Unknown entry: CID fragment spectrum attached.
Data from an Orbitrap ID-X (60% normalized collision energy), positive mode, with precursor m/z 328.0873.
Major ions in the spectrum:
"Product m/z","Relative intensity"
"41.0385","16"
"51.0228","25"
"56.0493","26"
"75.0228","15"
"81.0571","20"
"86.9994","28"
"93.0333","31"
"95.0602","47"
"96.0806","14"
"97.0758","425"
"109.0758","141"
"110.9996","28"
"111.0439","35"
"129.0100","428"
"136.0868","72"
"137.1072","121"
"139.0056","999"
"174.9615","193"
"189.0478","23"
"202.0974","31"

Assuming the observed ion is [M+H]+, M is 328.0873 - 1.0073 = 327.0800 Da.
Accurate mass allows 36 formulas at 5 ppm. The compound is C14H18ClN3O2S (-2.5 ppm, 7 rings plus double bonds).
Assign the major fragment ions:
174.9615 C6H4ClO2S+, loss of C8H15N3
137.1072 C8H13N2+, loss of C6H6ClNO2S
136.0868 C7H10N3+, loss of C7H9ClO2S
109.0758 C6H9N2+, loss of C8H10ClNO2S
97.0758 C5H9N2+, loss of C9H10ClNO2S
95.0602 C5H7N2+, loss of C9H12ClNO2S
Here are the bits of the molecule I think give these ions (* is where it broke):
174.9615 *S(=O)(=O)c1ccc(Cl)cc1
137.1072 *C(C)Cn1nc(C)cc1C
109.0758 *Cn1nc(C)cc1C
97.0758 *n1nc(C)cc1C
This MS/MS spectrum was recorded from Cc1cc(C)n(CC(C)NS(=O)(=O)c2ccc(Cl)cc2)n1, which has the formula C14H18ClN3O2S.
Any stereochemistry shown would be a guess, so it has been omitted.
